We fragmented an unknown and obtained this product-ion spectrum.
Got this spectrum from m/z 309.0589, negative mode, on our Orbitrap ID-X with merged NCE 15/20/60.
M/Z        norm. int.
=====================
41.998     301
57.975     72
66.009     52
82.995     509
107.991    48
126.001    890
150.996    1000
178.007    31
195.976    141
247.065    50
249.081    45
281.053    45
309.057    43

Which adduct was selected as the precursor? [M-H]-. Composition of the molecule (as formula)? C11H14N6OS2. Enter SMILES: N(C(=S)NC(=O)c1cccs1)c1nnn(CCCC)n1.
